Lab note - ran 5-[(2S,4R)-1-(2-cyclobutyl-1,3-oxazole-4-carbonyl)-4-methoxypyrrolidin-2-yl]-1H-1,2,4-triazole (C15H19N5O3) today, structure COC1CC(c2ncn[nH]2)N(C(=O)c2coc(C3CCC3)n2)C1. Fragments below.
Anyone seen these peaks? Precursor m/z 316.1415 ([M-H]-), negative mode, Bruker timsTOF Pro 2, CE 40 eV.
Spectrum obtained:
91.0280=5 / 106.0432=16 (C5H4N3-) / 106.0466=4 / 108.0575=14 (C5H6N3-) / 118.0396=5 / 122.0578=6 / 122.0600=9 / 123.0451=7 / 134.0629=4 (C8H8NO-) / 135.0191=7 / 135.0316=4 (C5H3N4O-) / 137.0359=100 (C6H5N2O2-) / 145.0542=4 (C7H5N4-) / 155.0598=4 / 160.0391=4 / 165.0643=4 / 175.0503=7 / 218.0695=4 (C9H8N5O2-) / 256.0848=72 / 284.1149=7
